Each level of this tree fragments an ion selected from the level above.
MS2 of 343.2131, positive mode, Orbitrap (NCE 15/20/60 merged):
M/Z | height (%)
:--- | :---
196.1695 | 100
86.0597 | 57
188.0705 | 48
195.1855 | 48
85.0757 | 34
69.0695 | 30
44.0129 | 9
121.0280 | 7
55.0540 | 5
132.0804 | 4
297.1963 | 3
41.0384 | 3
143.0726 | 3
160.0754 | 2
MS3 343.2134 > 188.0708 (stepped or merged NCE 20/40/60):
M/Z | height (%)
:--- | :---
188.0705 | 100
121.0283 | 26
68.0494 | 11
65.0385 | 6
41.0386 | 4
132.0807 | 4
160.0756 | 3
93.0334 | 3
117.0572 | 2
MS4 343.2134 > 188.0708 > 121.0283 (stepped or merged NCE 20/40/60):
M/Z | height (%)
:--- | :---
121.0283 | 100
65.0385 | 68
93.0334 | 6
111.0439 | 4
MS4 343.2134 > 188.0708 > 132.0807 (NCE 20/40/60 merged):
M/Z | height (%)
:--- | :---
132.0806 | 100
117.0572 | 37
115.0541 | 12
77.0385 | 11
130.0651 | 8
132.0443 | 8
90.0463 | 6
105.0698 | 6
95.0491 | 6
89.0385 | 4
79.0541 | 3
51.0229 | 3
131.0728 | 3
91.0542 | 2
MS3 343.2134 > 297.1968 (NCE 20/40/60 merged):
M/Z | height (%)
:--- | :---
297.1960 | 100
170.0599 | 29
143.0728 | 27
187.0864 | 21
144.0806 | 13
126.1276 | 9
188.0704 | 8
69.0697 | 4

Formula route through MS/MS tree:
C19H27N4O2+ -(H2N2O)-> C19H25N2O+
What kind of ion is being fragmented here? [M+H]+
Neutral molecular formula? C19H26N4O2
Give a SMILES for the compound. c1cccc2nnn(CCCC(=O)NC3CCCC(C)C3C)c(=O)c12
